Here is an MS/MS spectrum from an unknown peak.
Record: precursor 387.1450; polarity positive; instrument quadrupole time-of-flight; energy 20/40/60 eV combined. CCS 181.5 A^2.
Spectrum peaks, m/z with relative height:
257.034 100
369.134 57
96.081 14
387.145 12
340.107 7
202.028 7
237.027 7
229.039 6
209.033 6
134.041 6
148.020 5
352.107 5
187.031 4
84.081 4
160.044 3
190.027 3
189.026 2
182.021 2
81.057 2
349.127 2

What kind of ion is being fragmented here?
[M+H]+
Note: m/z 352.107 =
C17H14F4N3O+
Structurally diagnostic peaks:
84.081 = tetrahydropyridinium (piperidine type)
Determine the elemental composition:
C17H18F4N4O2
Anyone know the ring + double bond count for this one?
9
Which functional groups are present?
amide; alcohol; primary amine; benzene ring; piperidine; pyrazole; trifluoromethyl
SMILES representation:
FC(F)(F)c1c(C(=O)N2CCC(O)(CN)CC2)cnn1-c1ccccc1F
